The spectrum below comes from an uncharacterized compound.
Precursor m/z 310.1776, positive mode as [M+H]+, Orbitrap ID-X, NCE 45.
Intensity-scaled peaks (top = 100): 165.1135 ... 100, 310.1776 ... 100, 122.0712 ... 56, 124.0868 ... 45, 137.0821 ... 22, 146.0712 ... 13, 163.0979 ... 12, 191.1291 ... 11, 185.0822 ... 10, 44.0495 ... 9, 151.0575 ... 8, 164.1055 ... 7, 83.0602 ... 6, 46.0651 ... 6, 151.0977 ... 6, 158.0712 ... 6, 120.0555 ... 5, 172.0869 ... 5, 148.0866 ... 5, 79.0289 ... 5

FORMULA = C16H19N7
SMILES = CN(C)c1ccc(N2CCN(c3cnccc3C#N)CC2)nn1
